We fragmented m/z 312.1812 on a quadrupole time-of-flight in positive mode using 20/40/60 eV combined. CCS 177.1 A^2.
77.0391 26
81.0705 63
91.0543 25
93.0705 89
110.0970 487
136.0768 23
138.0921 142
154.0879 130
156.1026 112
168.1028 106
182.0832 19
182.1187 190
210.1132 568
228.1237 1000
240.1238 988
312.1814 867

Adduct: [M+H]+
Formula: C16H25NO5
Smiles: O=C(CCOC1CCOCC1)N1CC2CCCC2(C(=O)O)C1
